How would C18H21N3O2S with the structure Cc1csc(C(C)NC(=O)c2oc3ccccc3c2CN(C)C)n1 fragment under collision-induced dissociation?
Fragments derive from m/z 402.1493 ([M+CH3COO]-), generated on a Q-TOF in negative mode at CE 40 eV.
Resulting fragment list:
[117.036, 6] = C8H5O-, [158.061, 4] = C10H8NO-, [176.072, 100] = C10H10NO2-, [186.058, 5] = C11H8NO2-, [266.108, 6], [266.114, 4], [344.136, 4], [344.143, 13] = C18H22N3O2S-
Collision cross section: 213.6
